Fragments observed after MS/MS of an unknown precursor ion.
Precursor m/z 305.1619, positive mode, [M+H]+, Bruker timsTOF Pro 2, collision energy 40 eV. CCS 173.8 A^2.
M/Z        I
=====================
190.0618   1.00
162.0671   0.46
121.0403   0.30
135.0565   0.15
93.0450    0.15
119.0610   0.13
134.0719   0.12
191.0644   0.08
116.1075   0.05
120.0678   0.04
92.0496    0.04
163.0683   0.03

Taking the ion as [M+H]+, the neutral mass is 305.1619 - 1.0073 = 304.1546 Da.
Formula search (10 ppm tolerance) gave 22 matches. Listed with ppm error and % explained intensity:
C15H20N4O3 +3.6 ppm, 94%
C12H24ClF3N2O +5.6 ppm, 41%
C11H24F3N2O2P +6.2 ppm, 59%
C10H21ClN8O +6.4 ppm, 48%
Top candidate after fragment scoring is C15H20N4O3 at +3.6 ppm with RDBE 8.
Sub-formulas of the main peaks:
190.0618 C9H8N3O2+, loss of C6H13NO
162.0671 C8H8N3O+, loss of C7H13NO2
135.0565 C7H7N2O+, loss of C8H14N2O2
121.0403 C6H5N2O+, loss of C9H16N2O2
93.0450 C5H5N2+, loss of C10H16N2O3
Pieces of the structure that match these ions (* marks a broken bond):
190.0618 *C(=O)Nc1cn(C)nc1-c1ccco1
162.0671 *Nc1cn(C)nc1-c1ccco1
135.0565 *c1cn(*)nc1-c1ccco1
The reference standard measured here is N-[3-(furan-2-yl)-1-methyl-1H-pyrazol-4-yl]-6-methyl-1,4-oxazepane-4-carboxamide, C15H20N4O3, CC1COCCN(C(=O)Nc2cn(C)nc2-c2ccco2)C1.
